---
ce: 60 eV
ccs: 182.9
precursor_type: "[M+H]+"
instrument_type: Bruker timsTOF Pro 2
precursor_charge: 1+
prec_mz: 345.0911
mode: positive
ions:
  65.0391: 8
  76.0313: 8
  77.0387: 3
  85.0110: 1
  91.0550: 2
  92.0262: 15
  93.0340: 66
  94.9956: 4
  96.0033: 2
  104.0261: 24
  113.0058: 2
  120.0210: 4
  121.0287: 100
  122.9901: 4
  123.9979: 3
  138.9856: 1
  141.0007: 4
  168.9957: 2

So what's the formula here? C17H16N2O4S. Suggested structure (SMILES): CCS(=O)(=O)c1ccc(-c2nc(-c3ccccc3OC)no2)cc1.
